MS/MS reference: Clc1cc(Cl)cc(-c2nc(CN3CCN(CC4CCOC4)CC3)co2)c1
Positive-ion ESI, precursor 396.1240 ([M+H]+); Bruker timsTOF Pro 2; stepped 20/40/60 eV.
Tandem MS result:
(97.0762 8) C5H9N2+;
(98.0839 11) C5H10N2+;
(99.0920 22) C5H11N2+;
(136.0079 19);
(170.9770 81);
(197.9879 29) C9H6Cl2N+;
(225.9829 19) C10H6Cl2NO+;
(396.1248 100) C19H24Cl2N3O2+
